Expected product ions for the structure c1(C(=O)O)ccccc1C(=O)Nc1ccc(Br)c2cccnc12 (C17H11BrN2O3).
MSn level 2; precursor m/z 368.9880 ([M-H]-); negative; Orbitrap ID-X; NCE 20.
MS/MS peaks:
MZ | intensity (%)
78.918 | 9
220.970 | 100
324.996 | 27
